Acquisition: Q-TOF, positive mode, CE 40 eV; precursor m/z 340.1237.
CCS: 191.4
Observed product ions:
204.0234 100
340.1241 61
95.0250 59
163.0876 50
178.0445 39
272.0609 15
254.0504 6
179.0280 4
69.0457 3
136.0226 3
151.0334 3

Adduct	[M+H]+
Formula	C17H17N5OS
Smiles	O=C(Nc1nc(-c2cccnc2)cs1)c1ccn(C2CCCC2)n1
